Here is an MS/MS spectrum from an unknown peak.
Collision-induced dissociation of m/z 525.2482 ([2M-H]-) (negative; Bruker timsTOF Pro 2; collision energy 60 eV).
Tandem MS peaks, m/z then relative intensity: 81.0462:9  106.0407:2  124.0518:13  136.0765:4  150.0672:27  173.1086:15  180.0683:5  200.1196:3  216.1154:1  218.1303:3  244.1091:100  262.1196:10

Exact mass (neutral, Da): 263.1270. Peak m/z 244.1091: C13H14N3O2-. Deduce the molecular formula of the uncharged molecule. C13H17N3O3. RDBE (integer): 7. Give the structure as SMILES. Cc1c[nH]nc1C(=O)NC1CC2CC(C(=O)O)CC21.
